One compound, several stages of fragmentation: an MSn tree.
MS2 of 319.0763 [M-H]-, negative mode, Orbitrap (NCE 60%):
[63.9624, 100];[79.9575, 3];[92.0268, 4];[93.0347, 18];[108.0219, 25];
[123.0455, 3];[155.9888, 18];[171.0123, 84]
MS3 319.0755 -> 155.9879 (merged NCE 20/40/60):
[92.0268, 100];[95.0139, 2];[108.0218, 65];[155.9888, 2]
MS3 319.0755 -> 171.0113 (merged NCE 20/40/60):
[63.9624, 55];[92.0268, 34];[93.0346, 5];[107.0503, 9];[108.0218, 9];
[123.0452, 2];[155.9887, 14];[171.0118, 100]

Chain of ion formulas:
C15H15N2O4S- -(C9H11N2O)-> C6H4O3S-
C15H15N2O4S- -(C8H8N2O)-> C7H7O3S-
Q: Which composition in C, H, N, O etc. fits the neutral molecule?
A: C15H16N2O4S
Q: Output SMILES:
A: c1(C)ccccc1C(=O)NNS(=O)(=O)c1ccc(OC)cc1
